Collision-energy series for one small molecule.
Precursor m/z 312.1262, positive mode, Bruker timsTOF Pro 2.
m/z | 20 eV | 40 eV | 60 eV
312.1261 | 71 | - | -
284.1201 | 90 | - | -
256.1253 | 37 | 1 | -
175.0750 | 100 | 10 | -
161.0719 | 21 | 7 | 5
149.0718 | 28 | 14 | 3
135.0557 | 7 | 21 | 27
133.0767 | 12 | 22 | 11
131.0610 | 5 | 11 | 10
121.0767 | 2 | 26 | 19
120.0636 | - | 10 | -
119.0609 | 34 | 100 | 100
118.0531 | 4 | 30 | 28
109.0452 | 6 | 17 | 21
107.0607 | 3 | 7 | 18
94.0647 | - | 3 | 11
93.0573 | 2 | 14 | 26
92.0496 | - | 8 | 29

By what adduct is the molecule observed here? [M+H]+
Note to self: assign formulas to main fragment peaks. 135.0557 C7H7N2O+; 119.0609 C7H7N2+; 109.0452 C7H6F+; 107.0607 C6H7N2+; 94.0647 C6H8N+; 92.0496 C6H6N+
State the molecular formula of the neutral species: C16H14FN5O
Tentative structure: Cc1ncccc1NC(=O)c1cn(Cc2cccc(F)c2)nn1
